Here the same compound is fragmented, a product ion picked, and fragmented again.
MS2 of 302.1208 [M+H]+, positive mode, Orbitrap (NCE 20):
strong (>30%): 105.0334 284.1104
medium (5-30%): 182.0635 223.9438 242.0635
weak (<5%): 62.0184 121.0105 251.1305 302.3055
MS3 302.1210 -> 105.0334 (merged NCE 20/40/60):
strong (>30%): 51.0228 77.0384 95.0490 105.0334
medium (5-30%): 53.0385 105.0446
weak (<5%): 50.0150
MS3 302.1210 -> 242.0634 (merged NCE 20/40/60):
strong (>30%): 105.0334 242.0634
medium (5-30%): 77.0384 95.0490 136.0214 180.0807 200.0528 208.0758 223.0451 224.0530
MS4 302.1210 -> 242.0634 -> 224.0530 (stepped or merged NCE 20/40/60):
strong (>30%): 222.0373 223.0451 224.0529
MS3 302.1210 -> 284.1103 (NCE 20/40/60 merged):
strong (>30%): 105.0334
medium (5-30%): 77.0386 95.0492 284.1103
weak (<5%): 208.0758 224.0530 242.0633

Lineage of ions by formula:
C17H20NO2S+ -(C10H15NOS)-> C7H5O+
C17H20NO2S+ -(C3H8O)-> C14H12NOS+ -(H2O)-> C14H10NS+
C17H20NO2S+ -(H2O)-> C17H18NOS+
Write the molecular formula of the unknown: C17H19NO2S
Proposed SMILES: CC(C)n1cccc(C(O)CC(=O)c2ccccc2)c1=S
Which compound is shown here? 3-hydroxy-3-(1-isopropyl-2-thioxo-1,2-dihydro-3-pyridinyl)-1-phenyl-1-propanone
